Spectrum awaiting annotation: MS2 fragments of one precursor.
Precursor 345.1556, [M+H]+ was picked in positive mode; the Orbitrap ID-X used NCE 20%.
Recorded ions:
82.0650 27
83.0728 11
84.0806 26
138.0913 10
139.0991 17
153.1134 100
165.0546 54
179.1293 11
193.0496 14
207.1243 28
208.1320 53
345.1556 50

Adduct [M+H]+ -> M = 345.1556 - 1.0073 = 344.1483 Da
Formula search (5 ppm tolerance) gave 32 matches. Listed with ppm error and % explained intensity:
C15H22F2N4OS +0.2 ppm, 100%
C17H20N4O4 -0.4 ppm, 100%
C10H20N10O2S -2.4 ppm, 100%
C14H21FN4O5 -3.7 ppm, 100%
Coverage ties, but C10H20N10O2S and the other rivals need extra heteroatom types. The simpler C17H20N4O4 is right (-0.4 ppm; RDBE 10).
Can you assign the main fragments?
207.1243 C10H15N4O+, loss of C7H6O3
193.0496 C10H9O4+, loss of C7H12N4
179.1293 C9H15N4+, loss of C8H6O4
165.0546 C9H9O3+, loss of C8H12N4O
153.1134 C7H13N4+, loss of C10H8O4
139.0991 C8H13NO+, loss of C9H8N3O3
84.0806 C5H10N+, loss of C12H11N3O4; tetrahydropyridinium (piperidine type)
83.0728 C5H9N+, loss of C12H12N3O4
82.0650 C5H8N+, loss of C12H13N3O4
Annotated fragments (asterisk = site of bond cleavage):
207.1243 *C(C)C(=O)N1CCC(n2nccn2)CC1
193.0496 *C(=O)C(C)Oc1ccc2c(c1)OCO2
165.0546 *C(C)Oc1ccc2c(c1)OCO2
153.1134 *N1CCC(n2nccn2)CC1
This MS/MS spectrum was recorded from CC(Oc1ccc2c(c1)OCO2)C(=O)N1CCC(n2nccn2)CC1, which has the formula C17H20N4O4.
